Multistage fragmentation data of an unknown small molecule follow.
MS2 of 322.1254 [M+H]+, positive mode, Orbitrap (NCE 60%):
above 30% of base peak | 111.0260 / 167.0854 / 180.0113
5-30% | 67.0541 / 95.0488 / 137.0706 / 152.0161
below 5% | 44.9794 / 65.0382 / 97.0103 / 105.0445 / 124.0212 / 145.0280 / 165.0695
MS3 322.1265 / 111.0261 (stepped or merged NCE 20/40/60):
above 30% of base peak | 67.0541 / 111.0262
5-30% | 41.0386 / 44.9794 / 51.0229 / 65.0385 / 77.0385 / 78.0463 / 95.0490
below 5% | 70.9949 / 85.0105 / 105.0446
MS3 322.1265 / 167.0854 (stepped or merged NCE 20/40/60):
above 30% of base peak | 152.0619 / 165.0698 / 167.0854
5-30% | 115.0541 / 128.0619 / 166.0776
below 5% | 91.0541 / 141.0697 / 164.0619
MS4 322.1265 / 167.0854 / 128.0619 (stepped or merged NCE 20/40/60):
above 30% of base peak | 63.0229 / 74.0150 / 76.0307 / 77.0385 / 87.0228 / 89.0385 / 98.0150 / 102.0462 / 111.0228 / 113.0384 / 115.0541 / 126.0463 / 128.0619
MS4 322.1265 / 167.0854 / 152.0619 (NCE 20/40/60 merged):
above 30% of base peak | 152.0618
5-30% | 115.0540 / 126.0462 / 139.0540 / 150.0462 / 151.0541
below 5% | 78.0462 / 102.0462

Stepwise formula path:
C20H20NOS+, minus C14H13NO gives C6H7S+
C20H20NOS+, minus C7H9NOS gives C13H11+, minus C3H3 gives C10H8+
C20H20NOS+, minus C7H9NOS gives C13H11+, minus CH3 gives C12H8+
Formula: C20H19NOS. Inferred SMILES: O=C(Cc1ccc(-c2ccccc2)cc1)NCCc1cccs1.
